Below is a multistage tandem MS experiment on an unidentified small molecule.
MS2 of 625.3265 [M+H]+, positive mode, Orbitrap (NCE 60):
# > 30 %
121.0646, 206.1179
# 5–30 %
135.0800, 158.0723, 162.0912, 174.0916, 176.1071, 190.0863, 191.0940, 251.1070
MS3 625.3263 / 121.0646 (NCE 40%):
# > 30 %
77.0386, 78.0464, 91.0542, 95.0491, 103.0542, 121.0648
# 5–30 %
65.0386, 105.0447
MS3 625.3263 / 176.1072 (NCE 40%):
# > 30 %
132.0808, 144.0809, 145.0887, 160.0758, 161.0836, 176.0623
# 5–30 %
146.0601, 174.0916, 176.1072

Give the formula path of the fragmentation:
C38H45N2O6+, minus C30H36N2O5 gives C8H9O+
C38H45N2O6+, minus C27H31NO5 gives C11H14NO+
Formula: C38H44N2O6
Class: Organoheterocyclic compounds > Isoquinolines and derivatives > Benzylisoquinolines
Smiles: COc1ccc(CC2c3cc(Oc4cc(CC5c6cc(OC)c(OC)cc6CCN5C)ccc4O)c(OC)cc3CCN2C)cc1
Name: Neferine
Reported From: Nelumbo nucifera
